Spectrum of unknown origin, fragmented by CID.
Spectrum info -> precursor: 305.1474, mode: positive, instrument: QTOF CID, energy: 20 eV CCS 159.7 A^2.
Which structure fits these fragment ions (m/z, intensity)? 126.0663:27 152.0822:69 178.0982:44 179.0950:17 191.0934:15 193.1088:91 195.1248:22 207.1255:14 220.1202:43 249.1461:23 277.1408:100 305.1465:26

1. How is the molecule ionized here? [M+H]+
2. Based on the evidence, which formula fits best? C12H16N8O2
3. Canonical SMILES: COc1ccnc(N2CCN(C(=O)Cn3cnnn3)CC2)n1
